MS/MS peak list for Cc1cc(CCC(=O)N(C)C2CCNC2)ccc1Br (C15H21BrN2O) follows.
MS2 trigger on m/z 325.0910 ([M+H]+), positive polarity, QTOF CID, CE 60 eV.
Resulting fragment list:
70.066; 7.7 (C4H8N+) | 77.039; 6.9 (C6H5+) | 101.108; 7.1 (C5H13N2+) | 103.055; 21.5 (C8H7+) | 104.063; 25.4 (C8H8+) | 117.070; 31.5 (C9H9+) | 118.077; 28.1 (C9H10+) | 182.981; 100.0 (C8H8Br+)
CCS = 167.0
